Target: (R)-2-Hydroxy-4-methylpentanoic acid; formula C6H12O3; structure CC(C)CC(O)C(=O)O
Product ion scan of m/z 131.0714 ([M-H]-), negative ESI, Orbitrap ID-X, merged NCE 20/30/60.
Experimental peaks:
strong (>30%): 85.0654 [C5H9O-] 131.0708 [C6H11O3-]
medium (5-30%): 69.0341 [C4H5O-]
weak (<5%): 113.0603 [C6H9O2-]
